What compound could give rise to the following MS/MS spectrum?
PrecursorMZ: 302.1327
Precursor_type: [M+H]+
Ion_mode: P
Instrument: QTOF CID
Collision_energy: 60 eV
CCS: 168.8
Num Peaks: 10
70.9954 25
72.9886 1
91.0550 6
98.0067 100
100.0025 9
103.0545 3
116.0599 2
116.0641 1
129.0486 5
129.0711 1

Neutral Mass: 301.1249
Precursor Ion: C16H20N3OS+
Fragments: 129.0486 C5H9N2S+, 98.0067 C4H4NS+, 91.0550 C7H7+
Formula: C16H19N3OS
Rdbe: 9
Groups: urea; benzene ring; thiazole
Smiles: CN(Cc1cscn1)C(=O)NCC1(c2ccccc2)CC1
Name: 1-methyl-3-[(1-phenylcyclopropyl)methyl]-1-[(1,3-thiazol-4-yl)methyl]urea
